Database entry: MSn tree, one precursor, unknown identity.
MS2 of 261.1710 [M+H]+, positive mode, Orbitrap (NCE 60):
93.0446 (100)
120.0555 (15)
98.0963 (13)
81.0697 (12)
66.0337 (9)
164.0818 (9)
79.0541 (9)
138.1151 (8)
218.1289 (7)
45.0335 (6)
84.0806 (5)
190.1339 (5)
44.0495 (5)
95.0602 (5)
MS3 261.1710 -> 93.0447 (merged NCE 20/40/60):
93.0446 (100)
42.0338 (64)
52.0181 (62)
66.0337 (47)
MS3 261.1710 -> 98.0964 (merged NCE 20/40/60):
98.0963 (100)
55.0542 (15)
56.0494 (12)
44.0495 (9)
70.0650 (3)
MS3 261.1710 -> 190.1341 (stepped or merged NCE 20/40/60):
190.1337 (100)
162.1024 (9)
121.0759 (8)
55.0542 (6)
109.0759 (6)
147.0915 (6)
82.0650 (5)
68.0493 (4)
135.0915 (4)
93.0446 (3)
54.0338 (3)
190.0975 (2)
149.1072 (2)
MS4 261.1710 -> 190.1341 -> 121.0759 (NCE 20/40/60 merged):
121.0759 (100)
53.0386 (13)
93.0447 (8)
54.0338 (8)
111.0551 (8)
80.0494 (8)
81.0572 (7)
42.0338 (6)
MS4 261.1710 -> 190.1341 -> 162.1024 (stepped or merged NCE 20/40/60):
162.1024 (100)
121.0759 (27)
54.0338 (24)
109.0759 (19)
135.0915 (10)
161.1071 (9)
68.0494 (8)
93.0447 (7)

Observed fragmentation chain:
C14H21N4O+ -(C9H16N2O)-> C5H5N2+
C14H21N4O+ -(C8H9N3O)-> C6H12N+
C14H21N4O+ -(C3H5NO)-> C11H16N3+ -(C4H7N)-> C7H9N2+
C14H21N4O+ -(C3H5NO)-> C11H16N3+ -(C2H4)-> C9H12N3+
FORMULA: C14H20N4O
SMILES: Cc1nccc(C(=O)N2CCN3CCCCC3C2)n1
